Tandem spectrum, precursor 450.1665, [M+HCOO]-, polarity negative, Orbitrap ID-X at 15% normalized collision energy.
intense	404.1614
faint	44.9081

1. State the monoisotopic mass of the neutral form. 405.1689
2. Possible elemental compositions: C23H23N3O4 (-1.4 ppm), C16H29ClN5O3P (-3.3 ppm), C16H28N3O7P (+4.5 ppm); 59 CHNOPSFCl formulas within 5 ppm
3. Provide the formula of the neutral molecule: C23H23N3O4
4. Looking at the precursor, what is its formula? C24H24N3O6-
5. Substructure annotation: amide, lactam, imide, benzene ring
6. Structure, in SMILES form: CC(C)CN1C(=O)CCc2cc(NC(=O)CN3C(=O)c4ccccc4C3=O)ccc21
